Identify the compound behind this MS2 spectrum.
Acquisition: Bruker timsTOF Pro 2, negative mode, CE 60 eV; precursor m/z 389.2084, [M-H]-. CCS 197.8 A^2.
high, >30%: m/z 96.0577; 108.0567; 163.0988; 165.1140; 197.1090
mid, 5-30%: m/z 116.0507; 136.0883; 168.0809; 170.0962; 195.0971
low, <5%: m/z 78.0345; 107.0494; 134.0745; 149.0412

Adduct [M-H]- -> M = 389.2084 + 1.0073 = 390.2157 Da
Formula: C22H26N6O, -2.9 ppm, RDBE 13 (one of 65 candidates at 10 ppm).
The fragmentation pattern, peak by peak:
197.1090 C13H13N2-, loss of C9H12N4O
168.0809 C12H10N-, loss of C10H15N5O
165.1140 C8H13N4-, loss of C14H12N2O
163.0988 C8H11N4-, loss of C14H14N2O
136.0883 C7H10N3-, loss of C15H15N3O
108.0567 C5H6N3-, loss of C17H19N3O
96.0577 C4H6N3-, loss of C18H19N3O
The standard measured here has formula C22H26N6O and structure Cc1nc(C2CCCN(C(=O)c3nn(-c4ccccc4C)c4c3CCC4)C2)n[nH]1.
